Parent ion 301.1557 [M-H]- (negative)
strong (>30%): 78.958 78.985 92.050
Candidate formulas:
C17H22N2O3 (-0.2 ppm), C12H23ClN6O (+2.6 ppm), C12H25F3N2OS (-3.3 ppm); 13 CHNOPSFCl formulas within 5 ppm
Assigned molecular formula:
C17H22N2O3
Assign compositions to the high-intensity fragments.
92.050 C6H6N-
Degree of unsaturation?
8
Structure, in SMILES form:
C1(=O)C(N2CCCC(C(=O)O)C2)CCCN1c1ccccc1
Instrument:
Orbitrap ID-X
Which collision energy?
NCE 60%
